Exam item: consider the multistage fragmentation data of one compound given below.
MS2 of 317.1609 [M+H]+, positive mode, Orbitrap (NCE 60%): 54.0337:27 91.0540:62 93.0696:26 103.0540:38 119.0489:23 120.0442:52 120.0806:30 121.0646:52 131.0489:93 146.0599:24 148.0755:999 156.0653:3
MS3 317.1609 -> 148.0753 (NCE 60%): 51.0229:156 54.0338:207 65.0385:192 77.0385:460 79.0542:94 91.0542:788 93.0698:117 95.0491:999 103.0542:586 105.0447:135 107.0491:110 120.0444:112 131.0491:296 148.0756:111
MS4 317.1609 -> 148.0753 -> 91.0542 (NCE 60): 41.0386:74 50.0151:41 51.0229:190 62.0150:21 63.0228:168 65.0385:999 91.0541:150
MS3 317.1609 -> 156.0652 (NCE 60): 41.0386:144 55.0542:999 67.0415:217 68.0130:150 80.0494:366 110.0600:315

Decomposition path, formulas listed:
C16H21N4O3+ -(C7H11N3O2)-> C9H10NO+ -(C2H3NO)-> C7H7+
What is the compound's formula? C16H20N4O3. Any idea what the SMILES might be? COCCn1cc(NC(=O)C2NCCOc3ccccc32)cn1.
